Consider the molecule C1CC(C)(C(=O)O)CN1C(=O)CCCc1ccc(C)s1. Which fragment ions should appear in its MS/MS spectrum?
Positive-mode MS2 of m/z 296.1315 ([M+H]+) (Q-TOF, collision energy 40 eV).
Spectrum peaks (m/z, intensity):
ProductMz	Int.	Ion
84.0814	513	C5H10N+
97.0114	90	C5H5S+
105.0705	93
111.0267	1000	C6H7S+
112.0764	278	C6H10NO+
125.0425	353	C7H9S+
130.0868	190	C6H12NO2+
134.0189	69	C8H6S+
139.0580	388	C8H11S+
149.0428	347	C9H9S+
167.0534	588	C9H11OS+
198.1130	200	C10H16NO3+
